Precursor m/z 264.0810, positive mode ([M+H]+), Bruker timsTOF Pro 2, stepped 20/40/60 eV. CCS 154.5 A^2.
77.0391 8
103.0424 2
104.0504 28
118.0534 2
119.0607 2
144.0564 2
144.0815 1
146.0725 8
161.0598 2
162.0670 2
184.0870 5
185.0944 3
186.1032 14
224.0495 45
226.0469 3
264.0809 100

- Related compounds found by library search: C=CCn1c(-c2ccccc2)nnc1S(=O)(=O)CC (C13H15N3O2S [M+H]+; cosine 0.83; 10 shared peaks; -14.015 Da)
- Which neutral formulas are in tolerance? C7H16F3N3S2 (-0.2 ppm), C12H13N3O2S (+3.3 ppm), C9H11F2N3O4 (+7.5 ppm), C14H14ClNO2 (+9.2 ppm); 31 CHNOPSFCl formulas within 10 ppm
- Formula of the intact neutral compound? C12H13N3O2S
- Are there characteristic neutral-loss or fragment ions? 77.0391 = phenyl
- Any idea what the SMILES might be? O=S(C)(=O)c1nnc(-c2ccccc2)n1CC=C
